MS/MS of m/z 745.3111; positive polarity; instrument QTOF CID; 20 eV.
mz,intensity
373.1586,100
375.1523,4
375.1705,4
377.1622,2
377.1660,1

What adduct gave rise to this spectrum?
[2M+H]+
What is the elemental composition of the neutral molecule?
C20H24N2O3S
RDBE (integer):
10
